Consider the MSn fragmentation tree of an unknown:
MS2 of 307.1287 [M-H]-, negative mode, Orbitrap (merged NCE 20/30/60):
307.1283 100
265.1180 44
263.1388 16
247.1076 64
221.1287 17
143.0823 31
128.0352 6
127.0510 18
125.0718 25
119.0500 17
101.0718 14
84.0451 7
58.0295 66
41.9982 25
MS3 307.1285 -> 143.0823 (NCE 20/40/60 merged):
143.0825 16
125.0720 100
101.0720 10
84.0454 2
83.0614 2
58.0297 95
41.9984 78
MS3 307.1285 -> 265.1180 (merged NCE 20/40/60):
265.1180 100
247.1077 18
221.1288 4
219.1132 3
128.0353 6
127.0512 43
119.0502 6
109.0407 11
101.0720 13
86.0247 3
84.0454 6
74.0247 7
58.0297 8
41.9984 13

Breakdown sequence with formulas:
C15H19N2O5- -(C9H8O3)-> C6H11N2O2-
C15H19N2O5- -(C2H2O)-> C13H17N2O4-
Q: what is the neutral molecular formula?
C15H20N2O5
Predicted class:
Benzenoids > Phenols > 1-hydroxy-2-unsubstituted benzenoids
Structure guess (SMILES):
Oc1ccc(CCNC(=O)C(CCC(=O)O)NC(C)=O)cc1
